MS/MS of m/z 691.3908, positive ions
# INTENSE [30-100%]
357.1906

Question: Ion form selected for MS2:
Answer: [2M+Na]+
Question: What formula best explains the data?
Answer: C17H26N4O3
Question: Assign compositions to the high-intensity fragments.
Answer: 357.1906 C17H26N4NaO3+
Question: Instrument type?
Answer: Bruker timsTOF Pro 2
Question: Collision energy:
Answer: 40 eV
Question: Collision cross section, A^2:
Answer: 250.1
